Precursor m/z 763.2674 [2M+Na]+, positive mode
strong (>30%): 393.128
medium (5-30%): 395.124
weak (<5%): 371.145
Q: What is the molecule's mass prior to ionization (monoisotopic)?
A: 370.1385
Q: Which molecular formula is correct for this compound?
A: C17H26N2O3S2
Q: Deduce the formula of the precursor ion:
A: C34H52N4NaO6S4+
Q: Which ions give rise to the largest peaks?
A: 393.128 C17H26N2NaO3S2+
Q: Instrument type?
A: Bruker timsTOF Pro 2
Q: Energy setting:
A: 20/40/60 eV combined
Q: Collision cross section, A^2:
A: 273.2
